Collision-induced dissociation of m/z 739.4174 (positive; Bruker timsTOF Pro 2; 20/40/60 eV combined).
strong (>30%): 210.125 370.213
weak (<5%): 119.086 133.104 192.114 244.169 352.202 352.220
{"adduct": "[2M+H]+", "neutral_mass": "369.2052", "formula": "C21H27N3O3", "smiles": "C(CC(=O)N1CCC(n2ncc(C(=O)O)c2C)CC1)c1cc(C)cc(C)c1", "name": "1-{1-[3-(3,5-dimethylphenyl)propanoyl]piperidin-4-yl}-5-methyl-1H-pyrazole-4-carboxylic acid"}
